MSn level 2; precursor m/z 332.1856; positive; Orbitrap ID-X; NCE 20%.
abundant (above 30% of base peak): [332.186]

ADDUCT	[M+H]+
FORMULA	C19H25NO4
